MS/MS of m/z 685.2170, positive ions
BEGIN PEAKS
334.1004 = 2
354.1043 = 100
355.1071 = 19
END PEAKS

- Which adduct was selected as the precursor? [2M+Na]+
- Give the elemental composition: C14H16F3N3O3
- Formula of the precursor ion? C28H32F6N6NaO6+
- MS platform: Bruker timsTOF Pro 2
- Collision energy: stepped 20/40/60 eV
- Collision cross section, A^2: 232.3
